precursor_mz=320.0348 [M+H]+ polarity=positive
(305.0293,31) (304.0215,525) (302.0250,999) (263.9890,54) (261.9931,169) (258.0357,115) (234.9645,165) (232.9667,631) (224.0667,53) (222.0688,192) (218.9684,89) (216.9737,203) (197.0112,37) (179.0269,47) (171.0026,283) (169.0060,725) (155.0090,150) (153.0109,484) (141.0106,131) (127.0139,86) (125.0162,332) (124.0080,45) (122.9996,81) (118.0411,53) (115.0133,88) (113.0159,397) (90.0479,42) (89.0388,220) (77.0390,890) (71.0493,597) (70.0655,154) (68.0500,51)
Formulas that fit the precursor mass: C12H14ClNO5S (-1.9 ppm), C8H16Cl2N3O4P (+6.2 ppm), C16H11F2NS2 (-8.1 ppm), C16H3F2N5O (-9.5 ppm); 80 CHNOPSFCl formulas within 10 ppm
What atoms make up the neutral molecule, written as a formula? C12H14ClNO5S
What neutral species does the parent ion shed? H2O (water) to 302.0250
List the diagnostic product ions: 125.0162 = chlorobenzyl, 77.0390 = phenyl
Best-matching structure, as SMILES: Cc1c(Cl)cc(S(=O)(=O)N2CCC2CO)cc1C(=O)O
MS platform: Bruker timsTOF Pro 2
CE: 20/40/60 eV combined
Collision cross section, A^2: 168.3
